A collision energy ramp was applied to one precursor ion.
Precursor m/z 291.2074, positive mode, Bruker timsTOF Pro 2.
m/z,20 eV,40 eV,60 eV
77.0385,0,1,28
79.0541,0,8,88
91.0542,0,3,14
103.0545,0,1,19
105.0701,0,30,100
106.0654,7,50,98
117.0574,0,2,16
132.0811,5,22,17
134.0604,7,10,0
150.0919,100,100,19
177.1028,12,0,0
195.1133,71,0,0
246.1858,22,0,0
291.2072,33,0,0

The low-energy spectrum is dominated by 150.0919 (C9H12NO+), the high-energy spectrum by 105.0701 (C8H9+).
{"adduct": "[M+H]+", "fragments": "246.1858 C16H24NO+; 195.1133 C10H15N2O2+; 177.1028 C10H13N2O+; 150.0919 C9H12NO+; 132.0811 C9H10N+; 117.0574 C8H7N+; 106.0654 C7H8N+; 105.0701 C8H9+", "formula": "C17H26N2O2", "smiles": "c1cccc(C(NCCOC2CCCCCC2)C(N)=O)c1"}
